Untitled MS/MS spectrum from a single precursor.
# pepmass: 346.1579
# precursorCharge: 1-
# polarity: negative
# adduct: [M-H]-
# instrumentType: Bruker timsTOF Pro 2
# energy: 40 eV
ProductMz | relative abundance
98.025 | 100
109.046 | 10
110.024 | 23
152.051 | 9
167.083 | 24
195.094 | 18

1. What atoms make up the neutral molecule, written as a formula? C18H22FN3O3
2. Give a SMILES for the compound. Cc1ccc(C(=O)NCCNC(=O)C2CC(=O)N(C3CC3)C2)cc1F
